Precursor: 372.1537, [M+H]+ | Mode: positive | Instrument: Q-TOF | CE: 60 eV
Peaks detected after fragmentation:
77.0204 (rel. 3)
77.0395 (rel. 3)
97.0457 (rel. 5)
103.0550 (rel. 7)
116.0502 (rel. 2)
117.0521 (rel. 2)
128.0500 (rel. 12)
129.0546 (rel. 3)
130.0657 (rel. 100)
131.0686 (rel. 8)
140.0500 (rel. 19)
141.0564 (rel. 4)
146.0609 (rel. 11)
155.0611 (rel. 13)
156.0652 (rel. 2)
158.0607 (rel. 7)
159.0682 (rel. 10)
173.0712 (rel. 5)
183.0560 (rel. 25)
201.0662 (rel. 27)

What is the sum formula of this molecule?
C17H20F3N3O3
What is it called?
1-[(2-oxo-1,2-dihydroquinolin-4-yl)methyl]-3-[(2S,3S)-1,1,1-trifluoro-2-hydroxy-4-methylpentan-3-yl]urea
SMILES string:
CC(C)C(NC(=O)NCc1cc(=O)[nH]c2ccccc12)C(O)C(F)(F)F
